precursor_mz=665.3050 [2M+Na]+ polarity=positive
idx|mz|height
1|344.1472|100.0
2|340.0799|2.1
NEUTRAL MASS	321.1576
FORMULA	C17H23NO5
INSTRUMENT	Bruker timsTOF Pro 2
COLLISION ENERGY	40 eV
CCS	265.5
